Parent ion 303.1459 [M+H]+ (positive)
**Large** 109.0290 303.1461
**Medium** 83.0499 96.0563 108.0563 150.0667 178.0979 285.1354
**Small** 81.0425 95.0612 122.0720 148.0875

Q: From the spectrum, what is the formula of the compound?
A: C15H18N4O3
Q: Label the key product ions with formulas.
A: 285.1354 C15H17N4O2+; 178.0979 C9H12N3O+; 109.0290 C6H5O2+; 108.0563 C5H6N3+; 96.0563 C4H6N3+
Q: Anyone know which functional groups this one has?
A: amide, furan, pyrimidine
Q: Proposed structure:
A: O1CCC(NC(=O)c2cocc2C)C(Nc2ccncn2)C1
Q: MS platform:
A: Bruker timsTOF Pro 2
Q: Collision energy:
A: stepped 20/40/60 eV
Q: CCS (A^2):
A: 174.8
